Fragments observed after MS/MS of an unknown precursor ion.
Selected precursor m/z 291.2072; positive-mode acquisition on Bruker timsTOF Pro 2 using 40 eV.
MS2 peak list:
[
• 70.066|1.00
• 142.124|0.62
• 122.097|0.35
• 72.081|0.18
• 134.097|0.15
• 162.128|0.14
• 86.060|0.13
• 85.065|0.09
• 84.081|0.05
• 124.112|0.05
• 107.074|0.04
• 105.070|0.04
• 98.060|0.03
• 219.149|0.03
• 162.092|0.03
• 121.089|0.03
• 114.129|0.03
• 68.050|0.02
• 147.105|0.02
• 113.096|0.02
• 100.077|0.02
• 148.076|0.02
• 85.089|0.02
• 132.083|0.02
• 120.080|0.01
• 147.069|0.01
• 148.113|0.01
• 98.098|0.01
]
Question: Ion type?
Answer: [M+H]+
Question: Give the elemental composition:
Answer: C17H26N2O2
Question: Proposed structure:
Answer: Cc1ccc(C)c(NC(=O)CN2CC(C)OCC2(C)C)c1
Question: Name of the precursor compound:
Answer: N-(2,5-dimethylphenyl)-2-(2,5,5-trimethylmorpholin-4-yl)acetamide
